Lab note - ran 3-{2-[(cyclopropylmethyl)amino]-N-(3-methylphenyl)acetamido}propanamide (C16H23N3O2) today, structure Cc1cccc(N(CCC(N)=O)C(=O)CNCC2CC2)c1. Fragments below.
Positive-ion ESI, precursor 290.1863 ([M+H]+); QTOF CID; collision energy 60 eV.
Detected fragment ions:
strong (>30%): 120.0818 [C8H10N+]
medium (5-30%): 91.0554 [C7H7+] 93.0710 [C7H9+]
weak (<5%): 77.0395 [C6H5+] 84.0819 [C5H10N+] 118.0660 [C8H8N+]
Collision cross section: 171.8
